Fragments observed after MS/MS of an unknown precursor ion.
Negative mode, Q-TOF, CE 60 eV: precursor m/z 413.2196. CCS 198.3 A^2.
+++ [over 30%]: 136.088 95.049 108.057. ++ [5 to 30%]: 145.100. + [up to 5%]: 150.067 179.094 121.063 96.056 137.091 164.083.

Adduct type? [M+HCOO]-. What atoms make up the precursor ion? C22H29N4O4-. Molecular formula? C21H28N4O2. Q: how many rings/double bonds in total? 10. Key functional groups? amide, benzene ring. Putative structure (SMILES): Cc1ccccc1C1(CNC(=O)C2CCc3nnc(C)n3C2)CCOCC1.
